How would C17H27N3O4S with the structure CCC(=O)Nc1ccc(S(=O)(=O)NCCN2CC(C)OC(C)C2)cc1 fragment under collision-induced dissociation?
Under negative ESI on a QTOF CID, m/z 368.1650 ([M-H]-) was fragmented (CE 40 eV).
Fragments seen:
	368.167;61 C17H26N3O4S-
	312.140;4 C14H22N3O3S-
	227.049;2 C9H11N2O3S-
	212.039;7 C9H10NO3S-
	211.030;5
	197.002;2 C7H5N2O3S-
	181.991;3 C7H4NO3S-
	163.064;20
	155.005;3 C6H5NO2S-
	148.077;59 C9H10NO-
	147.069;100 C9H9NO-
	134.026;4
	118.030;5 C7H4NO-
	92.052;9 C6H6N-
Collision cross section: 186.4
